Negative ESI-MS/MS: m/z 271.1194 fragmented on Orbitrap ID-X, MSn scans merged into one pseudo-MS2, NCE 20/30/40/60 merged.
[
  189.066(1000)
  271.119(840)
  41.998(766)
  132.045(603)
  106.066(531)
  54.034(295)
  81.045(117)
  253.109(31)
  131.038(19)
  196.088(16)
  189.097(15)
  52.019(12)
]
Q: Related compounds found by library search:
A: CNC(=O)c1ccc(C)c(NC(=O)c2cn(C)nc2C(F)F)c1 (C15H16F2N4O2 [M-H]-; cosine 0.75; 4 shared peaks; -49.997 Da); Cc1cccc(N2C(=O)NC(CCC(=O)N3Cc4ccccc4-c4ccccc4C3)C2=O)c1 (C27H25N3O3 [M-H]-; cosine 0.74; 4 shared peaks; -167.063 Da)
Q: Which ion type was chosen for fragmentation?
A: [M-H]-
Q: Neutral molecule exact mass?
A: 272.1273
Q: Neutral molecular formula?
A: C14H16N4O2
Q: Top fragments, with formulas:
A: 253.109 C14H13N4O-, 189.066 C10H9N2O2-, 132.045 C8H6NO-, 106.066 C7H8N-, 81.045 C4H5N2-, 41.998 CNO-
Q: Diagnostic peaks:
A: 41.998 = cyanate
Q: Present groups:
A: amide, benzene ring, pyrazole
Q: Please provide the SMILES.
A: n1ccc(C(=O)Nc2cc(C(=O)NC)ccc2C)n1C
